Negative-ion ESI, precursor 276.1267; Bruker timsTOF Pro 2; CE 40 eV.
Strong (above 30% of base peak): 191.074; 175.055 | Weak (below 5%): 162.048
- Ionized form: [M-H]-
- Molecular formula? C13H16FN5O
- Precursor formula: C13H15FN5O-
- Can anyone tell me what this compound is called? 1-{[3-(4-fluorophenyl)-1H-1,2,4-triazol-5-yl]methyl}-3-(propan-2-yl)urea
- Structure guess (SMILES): c1cc(F)ccc1-c1n[nH]c(CNC(=O)NC(C)C)n1
